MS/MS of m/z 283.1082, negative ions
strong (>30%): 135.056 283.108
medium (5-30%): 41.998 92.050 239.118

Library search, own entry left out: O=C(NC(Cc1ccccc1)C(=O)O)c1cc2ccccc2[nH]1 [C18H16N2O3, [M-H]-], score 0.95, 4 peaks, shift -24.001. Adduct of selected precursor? [M-H]-. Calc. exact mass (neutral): 284.1161. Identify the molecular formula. C16H16N2O3. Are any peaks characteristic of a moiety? 41.998 = cyanate. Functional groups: carboxylic acid, amide, benzene ring, pyridine. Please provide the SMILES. Cc1cccc(C(=O)NCCc2ccc(C(=O)O)cc2)n1. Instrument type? Orbitrap ID-X. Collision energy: stepped or merged NCE 20/30/60.
